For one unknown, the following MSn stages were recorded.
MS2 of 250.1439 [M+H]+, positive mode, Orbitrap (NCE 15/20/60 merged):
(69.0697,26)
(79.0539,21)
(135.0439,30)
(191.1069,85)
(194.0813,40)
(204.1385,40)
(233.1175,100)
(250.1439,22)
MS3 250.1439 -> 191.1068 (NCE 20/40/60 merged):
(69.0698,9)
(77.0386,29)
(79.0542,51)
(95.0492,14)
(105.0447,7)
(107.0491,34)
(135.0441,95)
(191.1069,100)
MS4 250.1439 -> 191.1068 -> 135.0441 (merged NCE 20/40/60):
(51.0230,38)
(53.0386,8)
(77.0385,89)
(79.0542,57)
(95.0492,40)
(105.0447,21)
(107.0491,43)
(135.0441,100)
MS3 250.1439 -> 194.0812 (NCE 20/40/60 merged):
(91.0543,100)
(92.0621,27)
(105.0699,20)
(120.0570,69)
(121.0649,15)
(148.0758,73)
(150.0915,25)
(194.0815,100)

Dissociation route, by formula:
C14H20NO3+ -(C2H5NO)-> C12H15O2+ -(C4H8)-> C8H7O2+
C14H20NO3+ -(C4H8)-> C10H12NO3+
{"formula": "C14H19NO3", "class": "Organic acids and derivatives > Carboxylic acids and derivatives > Amino acids, peptides, and analogues", "smiles": "CC(C)=CCc1cc(CC(N)C(=O)O)ccc1O", "name": "3-dimethylallyl-l-tyrosine"}
